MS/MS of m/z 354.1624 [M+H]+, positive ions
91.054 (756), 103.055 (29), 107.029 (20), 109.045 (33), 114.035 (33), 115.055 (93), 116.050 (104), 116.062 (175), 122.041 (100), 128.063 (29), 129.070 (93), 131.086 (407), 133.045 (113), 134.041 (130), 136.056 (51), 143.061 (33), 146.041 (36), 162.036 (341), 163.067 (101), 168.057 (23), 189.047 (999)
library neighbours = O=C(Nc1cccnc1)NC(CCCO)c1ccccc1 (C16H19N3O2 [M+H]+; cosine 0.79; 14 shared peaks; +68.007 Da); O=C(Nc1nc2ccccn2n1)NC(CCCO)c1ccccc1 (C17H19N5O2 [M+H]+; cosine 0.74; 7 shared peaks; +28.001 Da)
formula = C20H20FN3O2
smiles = O=C(NC(CCCO)c1ccccc1)c1c[nH]nc1-c1ccccc1F
instrument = Bruker timsTOF Pro 2
collision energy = 60 eV
ccs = 178.6
